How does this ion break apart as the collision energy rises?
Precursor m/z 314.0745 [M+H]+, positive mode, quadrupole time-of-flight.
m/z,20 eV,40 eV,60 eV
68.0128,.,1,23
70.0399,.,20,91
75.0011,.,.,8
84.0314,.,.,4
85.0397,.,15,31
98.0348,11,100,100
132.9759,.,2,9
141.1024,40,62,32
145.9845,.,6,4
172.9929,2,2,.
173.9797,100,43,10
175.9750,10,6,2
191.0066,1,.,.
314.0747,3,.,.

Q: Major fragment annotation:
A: 173.9797 C4H4N3OS2+, 141.1024 C7H13N2O+, 85.0397 C3H5N2O+, 68.0128 C3H2NO+
Q: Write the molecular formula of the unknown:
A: C11H15N5O2S2
Q: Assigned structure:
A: o1nc(C(C)(C)C)cc1NC(=O)CSc1nnc(N)s1
Q: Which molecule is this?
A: 2-[(5-amino-1,3,4-thiadiazol-2-yl)sulfanyl]-N-(3-tert-butyl-1,2-oxazol-5-yl)acetamide
